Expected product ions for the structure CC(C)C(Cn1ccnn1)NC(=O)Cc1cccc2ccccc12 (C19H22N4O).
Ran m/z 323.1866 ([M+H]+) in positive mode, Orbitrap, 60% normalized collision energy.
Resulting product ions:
69.0696 13 C5H9+
86.0961 33 C5H12N+
141.0696 100 C11H9+
254.1540 5 C17H20NO+
